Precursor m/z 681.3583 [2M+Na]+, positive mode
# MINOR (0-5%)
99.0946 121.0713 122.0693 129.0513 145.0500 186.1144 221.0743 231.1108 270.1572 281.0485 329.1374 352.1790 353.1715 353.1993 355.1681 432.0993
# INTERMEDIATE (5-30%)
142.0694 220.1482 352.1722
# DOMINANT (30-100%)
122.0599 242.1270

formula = C17H23N5O2
groups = amide, tertiary amine, piperazine
name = 2-(3-cyclopropyl-1,2,4-oxadiazol-5-yl)-4-(3,5-dimethyl-1H-pyrrole-2-carbonyl)-1-methylpiperazine
smiles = Cc1cc(C)c(C(=O)N2CCN(C)C(c3nc(C4CC4)no3)C2)[nH]1
instrument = Bruker timsTOF Pro 2
collision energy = 60 eV
ccs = 247.7
